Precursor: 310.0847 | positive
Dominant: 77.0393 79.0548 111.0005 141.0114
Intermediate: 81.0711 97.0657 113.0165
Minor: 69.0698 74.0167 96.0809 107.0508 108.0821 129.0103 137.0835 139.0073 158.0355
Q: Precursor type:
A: [M+H]+
Q: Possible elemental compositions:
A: C15H16ClNO4 (+2.1 ppm), C11H9F2N7O2 (-3.7 ppm), C13H21ClFNS2 (-4.4 ppm), C15H17Cl2N3 (-8.2 ppm), C13H15ClF3NO2 (+10.0 ppm); 56 CHNOPSFCl formulas within 10 ppm
Q: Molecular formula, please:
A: C15H16ClNO4
Q: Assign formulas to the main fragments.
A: 141.0114 C7H6ClO+; 137.0835 C8H11NO+; 113.0165 C6H6Cl+; 111.0005 C6H4Cl+; 97.0657 C6H9O+; 81.0711 C6H9+; 79.0548 C6H7+; 77.0393 C6H5+
Q: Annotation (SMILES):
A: O=C(COc1ccc(Cl)cc1)NC1CC(C(=O)O)C2CC12
Q: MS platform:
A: Bruker timsTOF Pro 2
Q: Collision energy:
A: 40 eV
Q: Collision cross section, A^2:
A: 175.1
